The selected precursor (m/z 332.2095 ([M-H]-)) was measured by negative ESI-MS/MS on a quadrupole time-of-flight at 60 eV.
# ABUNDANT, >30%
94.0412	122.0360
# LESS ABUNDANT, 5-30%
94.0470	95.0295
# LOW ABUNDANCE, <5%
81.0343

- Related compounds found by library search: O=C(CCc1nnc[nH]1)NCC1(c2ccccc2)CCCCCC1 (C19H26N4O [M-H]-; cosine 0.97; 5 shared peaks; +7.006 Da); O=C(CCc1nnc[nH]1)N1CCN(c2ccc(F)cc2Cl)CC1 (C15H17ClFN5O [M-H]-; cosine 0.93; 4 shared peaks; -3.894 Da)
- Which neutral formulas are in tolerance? C17H27N5O2 (+0.9 ppm), C12H28ClN9 (+3.5 ppm), C12H25F2N9 (-10.0 ppm); 12 CHNOPSFCl formulas within 10 ppm
- Give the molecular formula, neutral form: C17H27N5O2
- Structure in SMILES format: O=C(CCc1nnc[nH]1)N1CC2CN(CC3CCCCO3)CC2C1
